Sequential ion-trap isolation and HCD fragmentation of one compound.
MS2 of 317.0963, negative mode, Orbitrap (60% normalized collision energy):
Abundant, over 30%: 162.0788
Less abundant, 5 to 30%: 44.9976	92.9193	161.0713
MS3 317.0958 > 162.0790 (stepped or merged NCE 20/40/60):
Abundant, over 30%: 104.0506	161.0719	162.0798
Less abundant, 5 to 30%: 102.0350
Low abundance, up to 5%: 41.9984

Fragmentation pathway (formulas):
C16H17N2O3S- -(C7H7O2S)-> C9H10N2O-
State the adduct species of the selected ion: [M-H]-
Chemical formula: C16H18N2O3S
Propose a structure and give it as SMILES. CNC(=O)Cc1ccc(NS(=O)(=O)Cc2ccccc2)cc1
